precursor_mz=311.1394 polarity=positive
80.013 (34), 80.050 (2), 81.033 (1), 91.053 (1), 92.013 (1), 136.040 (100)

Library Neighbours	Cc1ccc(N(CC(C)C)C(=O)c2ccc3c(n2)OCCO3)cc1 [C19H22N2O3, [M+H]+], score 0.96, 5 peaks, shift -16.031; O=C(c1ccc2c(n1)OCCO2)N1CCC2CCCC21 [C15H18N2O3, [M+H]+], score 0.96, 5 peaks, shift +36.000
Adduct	[M+H]+
Formula	C18H18N2O3
Fragments	136.040 C7H6NO2+; 80.013 C4H2NO+
Smiles	O=C(c1ccc2c(n1)OCCO2)N1CCC(c2ccccc2)C1
Instrument	Bruker timsTOF Pro 2
Collision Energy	60 eV
Ccs	173.1
